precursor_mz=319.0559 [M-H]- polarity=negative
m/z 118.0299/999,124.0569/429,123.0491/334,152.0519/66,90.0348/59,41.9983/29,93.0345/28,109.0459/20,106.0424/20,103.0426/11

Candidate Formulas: C15H13FN2O3S (+0.3 ppm), C13H7F3N6O (-0.5 ppm), C10H8F4N6O2 (-4.1 ppm); 45 CHNOPSFCl formulas within 5 ppm
Formula: C15H13FN2O3S
Rdbe: 10
Smiles: o1nc(CS(=O)(=O)Nc2ccc(C)c(F)c2)c2ccccc12
Instrument: Orbitrap ID-X
Collision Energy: NCE 60%
